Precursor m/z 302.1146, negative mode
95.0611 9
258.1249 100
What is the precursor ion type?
[M-H]-
Exact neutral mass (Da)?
303.1219
Candidate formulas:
C15H17N3O4 (-0.1 ppm), C10H18ClN7O2 (+2.7 ppm), C12H18FN3O5 (-3.9 ppm), C8H14F5N7 (-4.0 ppm); 17 CHNOPSFCl formulas within 5 ppm
Chemical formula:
C15H17N3O4
Top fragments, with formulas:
258.1249 C14H16N3O2-, 95.0611 C5H7N2-
List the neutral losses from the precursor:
CO2 (carbon dioxide) to 258.1249
What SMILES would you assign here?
CCn1cc(C(=O)NC(C(=O)O)c2ccc(OC)cc2)cn1
Instrument:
Orbitrap ID-X
CE:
NCE 15
